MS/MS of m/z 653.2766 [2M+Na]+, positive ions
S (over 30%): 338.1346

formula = C16H20F3NO2
instrument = Bruker timsTOF Pro 2
collision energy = 20 eV
ccs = 248.1
